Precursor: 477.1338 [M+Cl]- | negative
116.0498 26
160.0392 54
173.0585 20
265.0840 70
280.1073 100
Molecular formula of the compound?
C25H22N4O4
Assigned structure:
COc1ccc(-n2c(C)nc3ccc(NC(=O)CNC(=O)c4ccccc4)cc3c2=O)cc1
Instrument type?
Orbitrap ID-X
Collision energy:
60% (normalized)
